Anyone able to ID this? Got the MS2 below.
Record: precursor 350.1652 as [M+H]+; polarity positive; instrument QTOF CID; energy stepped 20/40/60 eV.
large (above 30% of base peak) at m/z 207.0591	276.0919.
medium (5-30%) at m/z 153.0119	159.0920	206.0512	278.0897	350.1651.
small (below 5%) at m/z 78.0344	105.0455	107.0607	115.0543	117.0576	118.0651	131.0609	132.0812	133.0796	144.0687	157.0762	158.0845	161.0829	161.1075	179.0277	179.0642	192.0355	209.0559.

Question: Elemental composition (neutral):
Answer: C16H23N5O2S
Question: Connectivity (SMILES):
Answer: CC(C)(C)S(=O)(=O)c1ccc(N2CCC(n3cncn3)CC2)cn1
